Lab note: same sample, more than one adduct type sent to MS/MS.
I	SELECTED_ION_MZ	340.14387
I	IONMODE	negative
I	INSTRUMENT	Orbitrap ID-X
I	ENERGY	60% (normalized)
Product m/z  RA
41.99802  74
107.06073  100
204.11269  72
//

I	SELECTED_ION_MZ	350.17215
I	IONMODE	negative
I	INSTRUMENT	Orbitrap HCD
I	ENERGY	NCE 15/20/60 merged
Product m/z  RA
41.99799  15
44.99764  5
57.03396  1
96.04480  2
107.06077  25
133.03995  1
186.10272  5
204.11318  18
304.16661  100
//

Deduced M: 305.1745 from 340.14387 as [M+Cl]-, 305.1739 from 350.17215 as [M+HCOO]-.
What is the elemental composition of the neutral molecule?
C16H23N3O3
Which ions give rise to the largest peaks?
from the [M+Cl]- precursor, 41.99802 CNO-
Title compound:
tert-butyl 3-[(2-aminophenyl)carbamoyl]pyrrolidine-1-carboxylate
Propose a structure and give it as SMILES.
CC(C)(C)OC(=O)N1CCC(C(=O)Nc2ccccc2N)C1
